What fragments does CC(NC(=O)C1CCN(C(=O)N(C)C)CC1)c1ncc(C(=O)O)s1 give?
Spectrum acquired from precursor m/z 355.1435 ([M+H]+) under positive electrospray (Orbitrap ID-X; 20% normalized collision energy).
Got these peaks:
strong (>30%): 156.0112 [C6H6NO2S+] 310.0857 [C13H16N3O4S+]
medium (5-30%): 111.0915 [C6H11N2+] 112.0756 [C6H10NO+] 183.1128 [C9H15N2O2+] 266.0958 [C12H16N3O2S+] 355.1428 [C15H23N4O4S+]
weak (<5%): 137.1073 [C8H13N2+] 174.0220
